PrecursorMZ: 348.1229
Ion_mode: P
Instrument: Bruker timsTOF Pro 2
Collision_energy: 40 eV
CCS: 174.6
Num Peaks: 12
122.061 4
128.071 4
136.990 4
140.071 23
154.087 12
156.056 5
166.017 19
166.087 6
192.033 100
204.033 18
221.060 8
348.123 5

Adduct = [M+H]+
Formula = C16H18ClN5O2
Smiles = CN(C)C(=O)C1CC(=O)N(C2CN(c3ncc(C#N)cc3Cl)C2)C1
